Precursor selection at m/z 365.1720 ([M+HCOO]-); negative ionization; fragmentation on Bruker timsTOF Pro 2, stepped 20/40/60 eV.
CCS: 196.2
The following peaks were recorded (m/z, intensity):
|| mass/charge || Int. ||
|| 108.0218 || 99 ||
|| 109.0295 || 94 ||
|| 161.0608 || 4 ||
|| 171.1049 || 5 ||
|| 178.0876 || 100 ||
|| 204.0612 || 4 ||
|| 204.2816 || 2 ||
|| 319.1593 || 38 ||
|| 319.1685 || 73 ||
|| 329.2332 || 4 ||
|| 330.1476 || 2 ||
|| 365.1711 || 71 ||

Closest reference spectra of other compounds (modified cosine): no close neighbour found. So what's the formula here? C17H24N2O4. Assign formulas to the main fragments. 319.1685 C17H23N2O4-, 178.0876 C10H12NO2-, 161.0608 C10H9O2-, 109.0295 C6H5O2-, 108.0218 C6H4O2-. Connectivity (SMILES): CCOC1CC(NC(=O)NCCC2COc3ccccc3O2)C1.
